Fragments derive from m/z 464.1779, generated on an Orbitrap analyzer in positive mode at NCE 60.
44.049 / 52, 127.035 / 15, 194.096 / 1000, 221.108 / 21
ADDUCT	[M+H]+
CANDIDATE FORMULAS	C26H23F2N3O3 (-0.3 ppm), C20H37Cl2F2NS2 (-1.4 ppm), C20H24F2N7O2P (+2.0 ppm); 115 CHNOPSFCl formulas within 5 ppm
FORMULA	C26H23F2N3O3
SMILES	CC(NC(=O)Cc1cc(F)cc(F)c1)C(=O)NC1C(=O)N(C)c2ccccc2-c2ccccc21
